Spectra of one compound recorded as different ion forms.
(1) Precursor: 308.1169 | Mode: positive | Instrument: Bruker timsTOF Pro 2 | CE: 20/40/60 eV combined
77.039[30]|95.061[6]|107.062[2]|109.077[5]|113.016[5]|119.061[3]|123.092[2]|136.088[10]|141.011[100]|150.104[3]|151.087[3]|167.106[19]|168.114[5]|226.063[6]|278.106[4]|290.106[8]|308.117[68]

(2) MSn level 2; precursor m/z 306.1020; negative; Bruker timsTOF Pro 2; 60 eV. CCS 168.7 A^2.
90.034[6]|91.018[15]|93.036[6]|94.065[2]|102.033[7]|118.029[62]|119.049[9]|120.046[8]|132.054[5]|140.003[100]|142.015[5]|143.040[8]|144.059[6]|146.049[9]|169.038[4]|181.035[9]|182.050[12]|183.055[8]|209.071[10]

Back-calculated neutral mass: 307.1096 from 308.1169 as [M+H]+; 307.1093 from 306.1020 as [M-H]-.
1. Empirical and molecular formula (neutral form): C15H18ClN3O2
2. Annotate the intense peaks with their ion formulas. from the [M-H]- precursor, 209.071 C13H9N2O-; 120.046 C7H6NO-; 119.049 C8H7O-; 118.029 C7H4NO-; 91.018 C6H3O-
3. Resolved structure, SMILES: C1COC(c2cnn(C)c2)C1NCc1cc(O)cc(Cl)c1
